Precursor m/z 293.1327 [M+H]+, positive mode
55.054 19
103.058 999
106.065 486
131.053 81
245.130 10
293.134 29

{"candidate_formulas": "C8H20N8S2 (+0.6 ppm), C12H18F6O (-2.6 ppm), C15H20N2O2S (+3.0 ppm), C12H19ClF2N4 (-4.1 ppm); 15 CHNOPSFCl formulas within 5 ppm", "formula": "C15H20N2O2S", "precursor_ion": "C15H21N2O2S+", "fragments": "131.053 C6H11OS+, 106.065 C7H8N+, 103.058 C5H11S+", "smiles": "CSCC(C)(C)C(=O)N1CC(=O)Nc2ccccc2C1", "instrument": "Orbitrap ID-X", "collision_energy": "NCE 15%"}
